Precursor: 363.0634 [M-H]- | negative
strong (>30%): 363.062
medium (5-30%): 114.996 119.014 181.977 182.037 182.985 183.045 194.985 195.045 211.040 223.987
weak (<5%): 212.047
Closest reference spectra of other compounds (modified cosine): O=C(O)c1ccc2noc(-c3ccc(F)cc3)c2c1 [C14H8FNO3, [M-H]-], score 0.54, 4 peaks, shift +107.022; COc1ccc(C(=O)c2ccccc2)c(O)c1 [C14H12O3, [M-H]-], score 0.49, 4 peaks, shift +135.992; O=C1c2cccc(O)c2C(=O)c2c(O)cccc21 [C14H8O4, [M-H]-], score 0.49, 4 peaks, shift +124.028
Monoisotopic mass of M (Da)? 364.0714
Which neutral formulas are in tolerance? C18H17ClO6 (-1.9 ppm), C11H17ClN6O4S (-3.8 ppm), C18H21O2PS2 (-3.8 ppm); 76 CHNOPSFCl formulas within 5 ppm
Composition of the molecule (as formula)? C18H17ClO6
Which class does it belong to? Benzenoids > Benzene and substituted derivatives > Benzoic acids and derivatives
Biosynthetic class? Polyketides / Macrolides / Zearalenones
Name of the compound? radicicol
Candidate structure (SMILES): O1C2C=CC=CC(=O)Cc3c(Cl)c(O)cc(O)c3C(=O)OC(C)CC12
From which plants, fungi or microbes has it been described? Metacordyceps chlamydosporia, Neocosmospora tenuicristata and 4 more
MS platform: Orbitrap ID-X, MSn scans merged into one pseudo-MS2
Collision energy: stepped or merged NCE 20/40/45/60
